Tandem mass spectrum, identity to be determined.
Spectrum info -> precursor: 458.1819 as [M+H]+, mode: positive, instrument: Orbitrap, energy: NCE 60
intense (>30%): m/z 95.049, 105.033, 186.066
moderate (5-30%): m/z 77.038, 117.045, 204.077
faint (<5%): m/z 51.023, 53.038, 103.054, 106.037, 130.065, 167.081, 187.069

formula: C25H23N5O4
smiles: COc1cc(NC(=O)c2nn(-c3ccccc3)nc2C)c(OC)cc1NC(=O)c1ccccc1
